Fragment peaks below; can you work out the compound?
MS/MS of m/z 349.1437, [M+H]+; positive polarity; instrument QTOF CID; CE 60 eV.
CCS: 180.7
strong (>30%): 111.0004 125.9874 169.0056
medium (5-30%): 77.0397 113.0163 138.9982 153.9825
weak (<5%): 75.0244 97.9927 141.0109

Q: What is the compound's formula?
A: C17H21ClN4O2
Q: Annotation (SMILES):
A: CCn1cnnc1C1CCN(C(=O)c2ccc(Cl)cc2OC)CC1
